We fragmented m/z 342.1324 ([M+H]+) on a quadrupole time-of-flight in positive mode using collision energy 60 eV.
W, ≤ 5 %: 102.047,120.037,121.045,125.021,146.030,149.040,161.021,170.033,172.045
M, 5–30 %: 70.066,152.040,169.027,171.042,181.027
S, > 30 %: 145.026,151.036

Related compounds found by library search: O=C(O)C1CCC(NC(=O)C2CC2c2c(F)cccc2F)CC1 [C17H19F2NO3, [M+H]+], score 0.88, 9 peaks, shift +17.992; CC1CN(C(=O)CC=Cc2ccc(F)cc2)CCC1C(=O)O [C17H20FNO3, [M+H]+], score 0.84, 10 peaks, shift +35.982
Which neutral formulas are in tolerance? C15H15F4N5 (-3.6 ppm), C17H18F3NO3 (+3.7 ppm), C11H20FN3O8 (+4.9 ppm); 57 CHNOPSFCl formulas within 10 ppm
Which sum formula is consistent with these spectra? C17H18F3NO3
What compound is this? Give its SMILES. CCOC(=O)C1CCCN1C(=O)C1CC1c1cc(F)c(F)c(F)c1
Name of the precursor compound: ethyl (2R)-1-[2-(3,4,5-trifluorophenyl)cyclopropanecarbonyl]pyrrolidine-2-carboxylate
